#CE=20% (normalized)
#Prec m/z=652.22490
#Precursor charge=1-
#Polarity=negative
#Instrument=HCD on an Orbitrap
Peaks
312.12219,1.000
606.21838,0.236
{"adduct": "[M+HCOO]-", "neutral_losses": "CH2O2 (formic acid from the adduct) to 606.21838", "formula": "C29H37NO13", "class": "Benzylisoquinolines", "smiles": "CC(=O)N1CCc2ccc(O)c(OC3OC(COC4OCC(O)(CO)C4O)C(O)C(O)C3O)c2C1Cc1ccc(O)cc1"}
